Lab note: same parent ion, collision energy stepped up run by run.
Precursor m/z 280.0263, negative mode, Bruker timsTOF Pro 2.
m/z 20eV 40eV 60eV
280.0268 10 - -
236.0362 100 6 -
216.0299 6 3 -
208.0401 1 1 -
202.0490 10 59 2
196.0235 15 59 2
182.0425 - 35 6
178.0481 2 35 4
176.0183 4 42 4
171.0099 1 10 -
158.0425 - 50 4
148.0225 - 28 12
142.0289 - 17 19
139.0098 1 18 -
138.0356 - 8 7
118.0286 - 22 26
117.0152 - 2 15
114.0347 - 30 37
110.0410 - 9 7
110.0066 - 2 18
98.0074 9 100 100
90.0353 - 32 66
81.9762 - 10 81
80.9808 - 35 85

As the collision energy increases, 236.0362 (C9H9F3NOS-) gives way to 98.0074 (C4H4NS-) as the dominant ion.
ADDUCT	[M-H]-
FRAGMENTS	236.0362 C9H9F3NOS-; 196.0235 C9H7FNOS-; 148.0225 C8H6NS-; 139.0098 C6H5NOS-; 110.0066 C5H4NS-; 98.0074 C4H4NS-; 80.9808 C4HS-
FORMULA	C10H10F3NO3S
SMILES	CC(CC(=O)Nc1cc(C(=O)O)cs1)C(F)(F)F
